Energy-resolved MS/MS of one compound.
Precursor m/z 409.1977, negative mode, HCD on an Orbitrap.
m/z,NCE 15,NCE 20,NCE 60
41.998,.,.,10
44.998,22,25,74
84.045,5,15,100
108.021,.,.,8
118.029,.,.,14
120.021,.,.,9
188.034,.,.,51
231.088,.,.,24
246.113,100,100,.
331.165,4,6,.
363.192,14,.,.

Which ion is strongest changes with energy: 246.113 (C14H16NO3-) at the low end, 84.045 (C4H6NO-) at the high end.
1. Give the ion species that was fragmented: [M+HCOO]-
2. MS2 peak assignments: 363.192 C19H27N2O5-, 246.113 C14H16NO3-, 188.034 C10H6NO3-, 118.029 C7H4NO-, 84.045 C4H6NO-, 44.998 CHO2-, 41.998 CNO-
3. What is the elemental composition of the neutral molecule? C19H28N2O5
4. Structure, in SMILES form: COC(=O)CCCNC(=O)C(CC(C)C)NC(=O)c1ccc(OC)cc1
